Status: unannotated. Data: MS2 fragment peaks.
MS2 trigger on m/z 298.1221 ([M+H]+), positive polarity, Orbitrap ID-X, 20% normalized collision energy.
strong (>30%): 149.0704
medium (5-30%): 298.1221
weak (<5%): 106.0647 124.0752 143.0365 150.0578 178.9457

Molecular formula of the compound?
C13H19N3O3S
Translate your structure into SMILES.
CC(NC(=O)N1CCCS(=O)(=O)CC1)c1ccccn1
